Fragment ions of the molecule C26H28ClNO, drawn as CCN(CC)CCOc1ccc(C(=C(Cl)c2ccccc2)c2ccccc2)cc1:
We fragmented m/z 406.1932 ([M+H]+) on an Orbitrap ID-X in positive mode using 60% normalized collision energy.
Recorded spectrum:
44.0493(61); 58.0648(100); 72.0804(76); 86.0961(5); 100.1117(91); 178.0774(9); 199.0306(3); 241.1013(3); 253.1008(5); 254.1083(3)
